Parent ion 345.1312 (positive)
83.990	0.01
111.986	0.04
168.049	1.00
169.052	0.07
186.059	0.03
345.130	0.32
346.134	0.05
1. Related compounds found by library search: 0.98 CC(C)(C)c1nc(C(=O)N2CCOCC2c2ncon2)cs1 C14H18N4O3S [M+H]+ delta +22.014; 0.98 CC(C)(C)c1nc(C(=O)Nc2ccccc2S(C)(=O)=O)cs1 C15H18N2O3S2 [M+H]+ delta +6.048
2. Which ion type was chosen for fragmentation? [M+H]+
3. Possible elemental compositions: C10H19F3N6O2S (-0.9 ppm), C15H24N2O3S2 (+3.2 ppm), C15H18F6O2 (+8.2 ppm), C20H24OS2 (-8.5 ppm); 76 CHNOPSFCl formulas within 10 ppm
4. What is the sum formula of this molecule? C15H24N2O3S2
5. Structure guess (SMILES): CCCN(C(=O)c1csc(C(C)(C)C)n1)C1CCS(=O)(=O)C1
6. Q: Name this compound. 2-tert-butyl-N-(1,1-dioxo-1lambda6-thiolan-3-yl)-N-propyl-1,3-thiazole-4-carboxamide
7. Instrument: Bruker timsTOF Pro 2
8. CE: 20/40/60 eV combined
